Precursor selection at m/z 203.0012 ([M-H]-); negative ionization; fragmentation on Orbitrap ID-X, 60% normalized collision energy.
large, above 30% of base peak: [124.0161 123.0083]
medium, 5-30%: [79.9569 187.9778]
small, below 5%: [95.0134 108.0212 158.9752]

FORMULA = C7H8O5S
NAME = 4-hydroxy-3-methoxybenzenesulfonic acid
SMILES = COc1cc(S(=O)(=O)O)ccc1O
